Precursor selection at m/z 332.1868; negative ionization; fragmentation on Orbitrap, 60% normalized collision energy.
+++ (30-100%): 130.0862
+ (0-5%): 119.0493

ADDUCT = [M-H]-
NEUTRAL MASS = 333.1940
FORMULA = C19H27NO4
CLASS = Carboxylic acids and derivatives
SMILES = C1Cc2cc(CC(=O)NC(C(=O)O)C(C)CC)ccc2OC1(C)C
